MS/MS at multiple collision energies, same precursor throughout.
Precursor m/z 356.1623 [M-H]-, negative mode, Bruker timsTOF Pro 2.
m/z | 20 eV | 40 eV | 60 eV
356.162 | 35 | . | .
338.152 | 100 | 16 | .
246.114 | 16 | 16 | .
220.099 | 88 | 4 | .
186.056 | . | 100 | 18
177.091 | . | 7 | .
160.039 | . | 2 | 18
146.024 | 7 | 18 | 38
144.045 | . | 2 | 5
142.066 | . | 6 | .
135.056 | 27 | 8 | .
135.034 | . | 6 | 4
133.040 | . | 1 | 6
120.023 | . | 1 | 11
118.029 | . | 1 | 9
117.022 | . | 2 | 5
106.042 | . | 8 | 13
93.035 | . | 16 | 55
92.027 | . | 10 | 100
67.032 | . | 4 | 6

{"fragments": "338.152 C19H20N3O3-, 246.114 C14H16NO3-, 220.099 C12H14NO3-, 186.056 C11H8NO2-, 160.039 C9H6NO2-, 146.024 C8H4NO2-, 135.056 C7H7N2O-, 106.042 C5H4N3-", "formula": "C19H23N3O4", "smiles": "O=C(NC1CC(O)C1n1cccn1)c1ccc(OC2CCOCC2)cc1"}
